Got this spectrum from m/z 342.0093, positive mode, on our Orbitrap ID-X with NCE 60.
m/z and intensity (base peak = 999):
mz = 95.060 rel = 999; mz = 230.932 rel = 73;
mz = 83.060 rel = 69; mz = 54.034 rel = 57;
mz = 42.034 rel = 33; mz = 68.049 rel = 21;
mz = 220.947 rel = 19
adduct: [M+H]+
formula: C12H12IN3O
groups: amide; benzene ring; pyrazole
smiles: c1(CNC(=O)c2cccc(I)c2)cnn(C)c1
